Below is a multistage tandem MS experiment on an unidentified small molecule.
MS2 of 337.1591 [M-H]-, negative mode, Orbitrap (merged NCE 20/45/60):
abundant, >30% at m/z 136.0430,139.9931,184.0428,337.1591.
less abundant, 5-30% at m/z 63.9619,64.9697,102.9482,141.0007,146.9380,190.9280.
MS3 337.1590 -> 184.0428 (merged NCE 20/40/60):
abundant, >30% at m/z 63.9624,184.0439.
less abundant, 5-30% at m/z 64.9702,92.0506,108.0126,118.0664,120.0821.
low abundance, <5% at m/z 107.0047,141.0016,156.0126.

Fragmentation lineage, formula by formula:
C17H25N2O3S- -(C9H15NO)-> C8H10NO2S-
1. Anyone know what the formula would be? C17H26N2O3S
2. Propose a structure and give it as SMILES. CCN(CC)S(=O)(=O)c1ccc(C(=O)NC2CCCCC2)cc1
